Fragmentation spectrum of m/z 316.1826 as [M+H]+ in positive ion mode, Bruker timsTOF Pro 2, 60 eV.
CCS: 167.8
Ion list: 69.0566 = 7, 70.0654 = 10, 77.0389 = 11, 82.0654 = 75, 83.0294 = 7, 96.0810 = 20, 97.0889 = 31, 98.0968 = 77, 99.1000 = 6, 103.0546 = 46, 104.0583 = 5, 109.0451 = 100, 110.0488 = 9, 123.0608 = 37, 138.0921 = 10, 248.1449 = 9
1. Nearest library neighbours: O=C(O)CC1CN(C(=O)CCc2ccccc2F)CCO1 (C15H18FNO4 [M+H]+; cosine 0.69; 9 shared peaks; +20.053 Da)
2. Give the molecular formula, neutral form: C18H22FN3O
3. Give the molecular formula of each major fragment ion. 123.0608 C8H8F+; 109.0451 C7H6F+; 103.0546 C8H7+; 98.0968 C6H12N+; 97.0889 C6H11N+; 96.0810 C6H10N+; 82.0654 C5H8N+; 77.0389 C6H5+
4. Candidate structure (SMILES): c1ccc(F)c(CCC(=O)N2CCCCC2Cn2cccn2)c1
